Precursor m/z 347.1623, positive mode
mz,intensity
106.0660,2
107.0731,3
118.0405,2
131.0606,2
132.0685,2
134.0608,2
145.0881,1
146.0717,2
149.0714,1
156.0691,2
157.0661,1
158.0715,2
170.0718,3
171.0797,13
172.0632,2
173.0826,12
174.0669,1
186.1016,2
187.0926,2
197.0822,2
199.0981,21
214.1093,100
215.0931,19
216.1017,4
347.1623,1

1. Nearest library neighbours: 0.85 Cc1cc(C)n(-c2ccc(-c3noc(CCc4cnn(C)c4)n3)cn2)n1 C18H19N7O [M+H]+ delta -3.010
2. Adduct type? [M+H]+
3. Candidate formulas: C17H27ClO5 (+0.9 ppm), C10H27ClN6O3S (-1.1 ppm), C19H18N6O (+2.4 ppm), C18H28ClFOS (+4.9 ppm), C18H22N2O5 (+6.2 ppm); 64 CHNOPSFCl formulas within 10 ppm
4. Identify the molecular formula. C19H18N6O
5. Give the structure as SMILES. Cc1ccc(Cc2nc(-c3ccc(-n4nc(C)cc4C)nc3)no2)cn1
6. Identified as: 2-(3,5-dimethyl-1H-pyrazol-1-yl)-5-{5-[(6-methylpyridin-3-yl)methyl]-1,2,4-oxadiazol-3-yl}pyridine
7. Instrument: Bruker timsTOF Pro 2
8. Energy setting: 40 eV
9. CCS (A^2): 194.0
